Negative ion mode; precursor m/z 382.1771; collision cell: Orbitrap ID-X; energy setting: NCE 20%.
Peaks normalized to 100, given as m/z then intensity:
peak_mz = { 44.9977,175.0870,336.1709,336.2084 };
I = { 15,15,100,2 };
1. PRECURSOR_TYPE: [M+HCOO]-
2. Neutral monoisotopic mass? 337.1790
3. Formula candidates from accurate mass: C12H24F5N3O2 (+0.1 ppm), C20H23N3O2 (-0.4 ppm), C11H25FN7O2P (-0.7 ppm), C12H25ClFN7O (-1.2 ppm); 14 CHNOPSFCl formulas within 5 ppm
4. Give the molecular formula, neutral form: C20H23N3O2
5. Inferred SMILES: CCN1C(=O)Cc2cc(NC(=O)NCCCc3ccccc3)ccc21
